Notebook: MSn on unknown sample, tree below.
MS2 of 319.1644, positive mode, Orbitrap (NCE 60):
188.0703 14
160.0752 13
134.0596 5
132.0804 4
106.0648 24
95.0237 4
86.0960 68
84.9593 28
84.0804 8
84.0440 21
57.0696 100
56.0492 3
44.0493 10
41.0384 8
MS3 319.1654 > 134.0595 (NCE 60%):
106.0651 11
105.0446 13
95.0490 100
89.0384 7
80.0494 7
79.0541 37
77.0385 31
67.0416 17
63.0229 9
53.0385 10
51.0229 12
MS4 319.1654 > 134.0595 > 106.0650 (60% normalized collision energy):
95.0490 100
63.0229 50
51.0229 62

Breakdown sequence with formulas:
C17H23N2O4+ -(C9H15NO3)-> C8H8NO+ -(CO)-> C7H8N+
- which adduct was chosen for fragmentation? [M+H]+
- Elemental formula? C17H22N2O4
- SMILES: Cc1ccc(NC(=O)C2CC(=O)N(CC(C)C)C2)cc1C(=O)O
